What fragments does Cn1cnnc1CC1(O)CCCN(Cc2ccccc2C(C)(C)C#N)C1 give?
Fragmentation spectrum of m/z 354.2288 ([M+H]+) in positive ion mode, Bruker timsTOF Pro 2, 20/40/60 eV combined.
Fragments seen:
<mzs>91.0544 98.0715 115.0545 116.0579 117.0577 117.0702 118.0652 129.0702 131.0857 141.0700 142.0669 143.0731 157.0887 158.0971 160.1093 239.1544 253.1709 257.1652 336.2192 354.2299</mzs>
<intensities>114 136 82 73 59 30 32 35 196 38 37 234 27 803 22 28 239 391 79 999</intensities>
<ann>"C7H7+" "C4H8N3+" "C9H7+" "" "C8H7N+" "C9H9+" "C8H8N+" "C10H9+" "C10H11+" "C11H9+" "C10H8N+" "C10H9N+" "C11H11N+" "C11H12N+" "" "C16H19N2+" "C17H21N2+" "C16H21N2O+" "C20H26N5+" "C20H28N5O+"</ann>
Collision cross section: 181.4
